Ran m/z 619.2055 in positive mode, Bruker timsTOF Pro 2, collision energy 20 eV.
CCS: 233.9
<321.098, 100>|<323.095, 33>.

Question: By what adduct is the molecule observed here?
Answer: [2M+Na]+
Question: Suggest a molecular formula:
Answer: C14H19ClN2O3
